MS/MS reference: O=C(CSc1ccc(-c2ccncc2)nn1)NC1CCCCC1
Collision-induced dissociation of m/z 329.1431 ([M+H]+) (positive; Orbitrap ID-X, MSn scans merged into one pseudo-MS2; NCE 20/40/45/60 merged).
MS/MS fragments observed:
44.9793: 9, 51.0229: 17, 77.0385: 8, 78.0337: 19, 104.0493: 43, 115.0541: 11, 117.0572: 31, 130.0651: 13, 131.0603: 29, 142.0650: 14, 143.0728: 46, 169.0635: 9, 171.0791: 11, 172.0216: 15, 174.0372: 9, 175.0324: 41, 202.0433: 100, 204.0590: 58, 230.0383: 39, 329.1429: 9
